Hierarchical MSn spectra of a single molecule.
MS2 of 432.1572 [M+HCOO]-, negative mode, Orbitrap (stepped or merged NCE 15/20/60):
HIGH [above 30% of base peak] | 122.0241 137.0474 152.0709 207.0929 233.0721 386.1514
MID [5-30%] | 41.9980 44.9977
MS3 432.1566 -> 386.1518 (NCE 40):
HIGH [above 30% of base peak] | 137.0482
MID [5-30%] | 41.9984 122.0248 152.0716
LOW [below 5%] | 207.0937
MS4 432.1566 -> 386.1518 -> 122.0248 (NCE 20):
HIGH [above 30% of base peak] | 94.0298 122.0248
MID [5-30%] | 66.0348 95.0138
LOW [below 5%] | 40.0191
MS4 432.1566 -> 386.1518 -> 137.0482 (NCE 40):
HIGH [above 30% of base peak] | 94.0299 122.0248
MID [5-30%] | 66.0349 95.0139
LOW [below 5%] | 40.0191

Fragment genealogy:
C21H23FN3O6- -(CH2O2)-> C20H21FN3O4- -(C14H17FN2O2)-> C6H4NO2-
C21H23FN3O6- -(CH2O2)-> C20H21FN3O4- -(C13H14FN2O2)-> C7H7NO2-
1. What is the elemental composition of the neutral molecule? C20H22FN3O4
2. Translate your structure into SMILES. COc1cccc(NC(=O)NCC2CC(=O)N(c3ccc(F)cc3)C2)c1OC
